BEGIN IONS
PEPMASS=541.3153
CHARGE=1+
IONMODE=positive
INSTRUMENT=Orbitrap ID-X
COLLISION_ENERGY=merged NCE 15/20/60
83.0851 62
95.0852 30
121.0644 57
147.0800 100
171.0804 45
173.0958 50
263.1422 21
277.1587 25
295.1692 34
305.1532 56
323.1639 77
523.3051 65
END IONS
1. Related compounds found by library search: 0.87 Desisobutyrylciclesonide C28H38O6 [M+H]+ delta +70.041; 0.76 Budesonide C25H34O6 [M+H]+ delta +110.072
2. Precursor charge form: [M+H]+
3. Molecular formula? C32H44O7
4. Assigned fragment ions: 523.3051 C32H43O6+, 323.1639 C21H23O3+, 147.0800 C10H11O+, 121.0644 C8H9O+, 83.0851 C6H11+
5. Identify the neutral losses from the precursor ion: H2O (water) to 523.3051
6. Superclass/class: Lipids and lipid-like molecules > Steroids and steroid derivatives > Pregnane steroids
7. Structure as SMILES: CC(C)C(=O)OCC(=O)C12OC(C3CCCCC3)OC1CC1C3CCC4=CC(=O)C=CC4(C)C3C(O)CC12C
8. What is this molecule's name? Ciclesonide
